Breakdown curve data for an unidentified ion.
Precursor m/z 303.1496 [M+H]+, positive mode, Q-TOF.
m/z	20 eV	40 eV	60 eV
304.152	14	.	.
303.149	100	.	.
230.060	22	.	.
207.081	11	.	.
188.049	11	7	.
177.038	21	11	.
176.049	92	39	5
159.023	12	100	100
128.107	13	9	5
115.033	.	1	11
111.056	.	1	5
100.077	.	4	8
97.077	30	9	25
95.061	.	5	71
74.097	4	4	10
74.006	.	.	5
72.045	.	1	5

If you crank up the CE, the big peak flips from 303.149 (C12H23N4O3S+) to 159.023 (C5H7N2O2S+).
For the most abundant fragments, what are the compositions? 230.060 C8H12N3O3S+, 207.081 C7H15N2O3S+, 188.049 C6H10N3O2S+, 176.049 C5H10N3O2S+, 159.023 C5H7N2O2S+, 128.107 C7H14NO+, 115.033 C4H7N2S+, 97.077 C5H9N2+
Chemical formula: C12H22N4O3S
Compound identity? 3-(1,2-dimethyl-1H-imidazole-4-sulfonamido)-N,N-diethylpropanamide
Predicted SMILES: CCN(CC)C(=O)CCNS(=O)(=O)c1cn(C)c(C)n1
